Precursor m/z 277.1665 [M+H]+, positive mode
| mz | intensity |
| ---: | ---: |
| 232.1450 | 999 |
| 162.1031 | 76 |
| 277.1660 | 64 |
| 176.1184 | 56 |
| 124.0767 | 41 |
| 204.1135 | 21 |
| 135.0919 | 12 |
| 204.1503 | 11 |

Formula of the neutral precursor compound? C14H20N4O2. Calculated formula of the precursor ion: C14H21N4O2+. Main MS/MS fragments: 232.1450 C13H18N3O+; 176.1184 C10H14N3+; 162.1031 C9H12N3+. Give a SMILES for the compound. Cc1cc(N2CCCC(O)(C(N)=O)C2)nc(C2CC2)n1. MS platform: Bruker timsTOF Pro 2. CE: 40 eV. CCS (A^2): 163.6.
